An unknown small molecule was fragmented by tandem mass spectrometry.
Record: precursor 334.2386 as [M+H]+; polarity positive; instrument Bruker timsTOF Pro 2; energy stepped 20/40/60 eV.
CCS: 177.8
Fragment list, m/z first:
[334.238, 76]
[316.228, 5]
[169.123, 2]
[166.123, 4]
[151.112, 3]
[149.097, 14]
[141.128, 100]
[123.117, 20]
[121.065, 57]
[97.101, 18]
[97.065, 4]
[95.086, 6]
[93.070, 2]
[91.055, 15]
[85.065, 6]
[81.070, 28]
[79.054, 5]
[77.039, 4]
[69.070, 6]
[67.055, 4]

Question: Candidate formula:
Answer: C20H31NO3
Question: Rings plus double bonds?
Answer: 6
Question: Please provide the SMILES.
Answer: COc1cccc(CC(C)NC(=O)C(C)(C)CC2CCOCC2)c1
